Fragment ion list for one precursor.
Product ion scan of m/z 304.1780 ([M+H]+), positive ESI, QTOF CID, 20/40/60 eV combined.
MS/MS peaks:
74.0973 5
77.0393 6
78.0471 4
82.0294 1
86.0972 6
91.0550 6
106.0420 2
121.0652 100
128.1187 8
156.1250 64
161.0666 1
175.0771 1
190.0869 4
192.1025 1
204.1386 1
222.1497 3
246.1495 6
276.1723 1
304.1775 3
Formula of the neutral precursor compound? C15H21N5O2
Please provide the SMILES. COc1ccc(CC(=O)N(Cc2nnn[nH]2)CC(C)C)cc1
